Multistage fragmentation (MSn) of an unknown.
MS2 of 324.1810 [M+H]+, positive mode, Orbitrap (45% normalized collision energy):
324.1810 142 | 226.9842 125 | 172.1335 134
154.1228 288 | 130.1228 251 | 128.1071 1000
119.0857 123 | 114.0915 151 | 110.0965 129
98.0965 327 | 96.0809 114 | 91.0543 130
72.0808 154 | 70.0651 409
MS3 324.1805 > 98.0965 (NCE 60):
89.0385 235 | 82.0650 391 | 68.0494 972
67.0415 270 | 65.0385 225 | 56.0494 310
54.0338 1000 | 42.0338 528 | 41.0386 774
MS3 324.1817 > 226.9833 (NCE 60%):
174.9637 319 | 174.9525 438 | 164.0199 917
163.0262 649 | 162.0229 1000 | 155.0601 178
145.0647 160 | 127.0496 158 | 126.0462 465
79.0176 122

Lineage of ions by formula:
C17H26NO5+ -(C11H14O5)-> C6H12N+
- Molecular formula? C17H25NO5
- Structure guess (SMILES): C1(C)CN(CC(O)COc2ccc(C(=O)OC)cc2)CC(C)O1
